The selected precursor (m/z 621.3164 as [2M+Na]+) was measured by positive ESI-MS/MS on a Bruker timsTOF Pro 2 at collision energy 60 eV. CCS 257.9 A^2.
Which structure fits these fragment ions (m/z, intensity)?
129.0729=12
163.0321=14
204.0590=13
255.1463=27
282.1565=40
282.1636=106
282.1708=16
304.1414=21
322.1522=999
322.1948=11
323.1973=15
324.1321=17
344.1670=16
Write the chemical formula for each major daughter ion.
322.1522 C17H21N3NaO2+
Give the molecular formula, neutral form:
C17H21N3O2
RDBE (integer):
9
Which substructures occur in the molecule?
amide, alcohol, benzene ring, pyrazole
Structure, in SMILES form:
c1cccc2c1CCN(C(=O)c1cnn(CCC)c1)C2CO
